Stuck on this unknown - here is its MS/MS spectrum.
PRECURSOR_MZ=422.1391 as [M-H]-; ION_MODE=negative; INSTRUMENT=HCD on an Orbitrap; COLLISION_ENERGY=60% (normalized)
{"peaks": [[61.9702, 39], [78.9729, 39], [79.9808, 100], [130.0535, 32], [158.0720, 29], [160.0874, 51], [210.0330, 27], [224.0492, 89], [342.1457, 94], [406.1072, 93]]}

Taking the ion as [M-H]-, the neutral mass is 422.1391 + 1.0073 = 423.1464 Da.
Note: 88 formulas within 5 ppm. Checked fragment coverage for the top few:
C19H25N3O6S -0.1 ppm, 100%
C12H25N9O4S2 -1.7 ppm, 100%
C20H21N7O2S -3.2 ppm, 100%
C19H25N3O6S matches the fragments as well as C20H21N7O2S; still, the formula is C20H21N7O2S (-3.2 ppm, RDBE 14).
Assign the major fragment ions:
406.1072 C19H16N7O2S-, loss of CH4
160.0874 C9H10N3-, loss of C11H10N4O2S
130.0535 C8H6N2-, loss of C12H14N5O2S
79.9808 H2NO2S-, loss of C20H18N6
78.9729 HNO2S-, loss of C20H19N6
61.9702 NOS-, loss of C20H20N6O
Identification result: VEGFR-2-IN-6 (C20H21N7O2S) with SMILES Cc1ccc(Nc2nccc(N(C)c3ccc4c(C)[nH]nc4c3)n2)cc1S(N)(=O)=O.
